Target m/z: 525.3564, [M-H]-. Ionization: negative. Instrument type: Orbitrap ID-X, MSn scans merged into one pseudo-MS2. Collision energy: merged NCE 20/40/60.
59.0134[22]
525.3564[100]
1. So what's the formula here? C33H50O5
2. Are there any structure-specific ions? 59.0134 = acetate or sugar cross-ring ion
3. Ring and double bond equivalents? 9
4. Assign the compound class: Lipids and lipid-like molecules > Prenol lipids > Triterpenoids
5. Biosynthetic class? Terpenoids / Triterpenoids / Lanostane, Tirucallane and Euphane triterpenoids
6. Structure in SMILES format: C=C(CCC(C(=O)O)C1C(O)CC2(C)C3=CCC4C(C)(CCC(OC(C)=O)C4(C)C)C3=CCC12C)C(C)C
7. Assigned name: dehydropachymic acid
8. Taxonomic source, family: Polyporaceae
